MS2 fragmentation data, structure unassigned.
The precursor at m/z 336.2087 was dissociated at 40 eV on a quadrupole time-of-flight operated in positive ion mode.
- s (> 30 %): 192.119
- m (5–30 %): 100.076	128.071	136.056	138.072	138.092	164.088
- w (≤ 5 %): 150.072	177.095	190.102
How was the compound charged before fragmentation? [M+H]+
Monoisotopic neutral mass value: 335.2009
Assign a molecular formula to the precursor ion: C18H27FN3O2+
Product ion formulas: 192.119 C12H15FN+; 164.088 C10H11FN+; 100.076 C5H10NO+
m/z 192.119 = C12H15FN+
What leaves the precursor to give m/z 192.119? C6H12N2O2
Formula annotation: C18H26FN3O2
Unsaturation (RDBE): 7
Which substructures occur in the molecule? amide, aniline nitrogen, benzene ring, piperidine, aryl fluoride
In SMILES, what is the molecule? CNC(=O)CCCC(=O)NC1CCCN(c2cc(C)ccc2F)C1
